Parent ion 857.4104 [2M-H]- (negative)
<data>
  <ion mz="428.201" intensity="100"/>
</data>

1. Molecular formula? C23H31N3O3S
2. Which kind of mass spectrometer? Bruker timsTOF Pro 2
3. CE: 40 eV
4. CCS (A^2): 290.2
